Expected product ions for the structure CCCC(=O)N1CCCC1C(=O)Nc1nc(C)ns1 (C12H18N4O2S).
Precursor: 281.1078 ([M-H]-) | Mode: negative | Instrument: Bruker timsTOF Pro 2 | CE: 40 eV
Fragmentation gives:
Mass = 138.068 208.109 211.066
int = 1000 118 68
ion = - - [C8H11N4OS-]
Ion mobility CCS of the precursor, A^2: 167.3
